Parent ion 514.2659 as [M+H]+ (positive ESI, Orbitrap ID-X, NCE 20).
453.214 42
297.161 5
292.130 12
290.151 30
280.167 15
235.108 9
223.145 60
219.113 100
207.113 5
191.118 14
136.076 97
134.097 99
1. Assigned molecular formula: C26H35N5O6
2. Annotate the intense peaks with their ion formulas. 453.214 C24H29N4O5+; 223.145 C12H19N2O2+; 219.113 C12H15N2O2+; 136.076 C8H10NO+; 134.097 C9H12N+
3. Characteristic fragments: 136.076 = tyrosine immonium
4. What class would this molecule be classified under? Amino acids, peptides, and analogues
5. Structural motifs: amide; phenol; alcohol; primary amine; benzene ring
6. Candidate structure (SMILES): CC(NC(=O)C(N)Cc1ccc(O)cc1)C(=O)NCC(=O)N(C)C(Cc1ccccc1)C(=O)NCCO
7. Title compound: DAMGO
